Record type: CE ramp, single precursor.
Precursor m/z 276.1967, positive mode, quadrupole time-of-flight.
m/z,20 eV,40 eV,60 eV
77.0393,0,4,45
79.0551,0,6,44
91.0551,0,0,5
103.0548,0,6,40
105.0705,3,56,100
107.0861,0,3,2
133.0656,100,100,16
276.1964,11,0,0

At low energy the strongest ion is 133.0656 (C9H9O+), but at high energy 105.0705 (C8H9+) outgrows it.
1. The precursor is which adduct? [M+H]+
2. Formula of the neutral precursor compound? C17H25NO2
3. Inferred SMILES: c1cc(C(=O)NC(C)CCC2CCCO2)c(C)cc1C
